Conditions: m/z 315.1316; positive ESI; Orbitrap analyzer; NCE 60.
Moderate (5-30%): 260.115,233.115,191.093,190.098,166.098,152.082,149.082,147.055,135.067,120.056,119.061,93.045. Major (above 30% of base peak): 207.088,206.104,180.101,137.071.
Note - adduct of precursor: [M+H]+
Empirical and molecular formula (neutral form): C13H14N8O2
Functional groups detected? aniline nitrogen, morpholine, pyrazole, pyrimidine
Name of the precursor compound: Molidustat
Can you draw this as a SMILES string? O=c1c(-n2ccnn2)c[nH]n1-c1cc(N2CCOCC2)ncn1
